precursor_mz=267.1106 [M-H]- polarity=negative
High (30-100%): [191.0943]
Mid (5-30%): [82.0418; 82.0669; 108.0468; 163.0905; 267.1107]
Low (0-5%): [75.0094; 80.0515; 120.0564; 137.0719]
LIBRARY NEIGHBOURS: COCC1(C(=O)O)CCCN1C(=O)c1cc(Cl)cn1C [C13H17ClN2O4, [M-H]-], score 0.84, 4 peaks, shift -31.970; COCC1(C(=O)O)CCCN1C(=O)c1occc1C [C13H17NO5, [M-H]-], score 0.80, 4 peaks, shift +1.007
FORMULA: C11H16N4O4
FRAGMENTS: 191.0943 C9H11N4O-; 108.0468 C6H6NO-; 82.0669 C5H8N-; 82.0418 C3H4N3-
RDBE: 6
NAME: 2-(methoxymethyl)-1-(1-methyl-1H-1,2,3-triazole-5-carbonyl)pyrrolidine-2-carboxylic acid
SMILES: COCC1(C(=O)O)CCCN1C(=O)c1cnnn1C
INSTRUMENT: Bruker timsTOF Pro 2
COLLISION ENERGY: 20 eV
CCS: 156.8
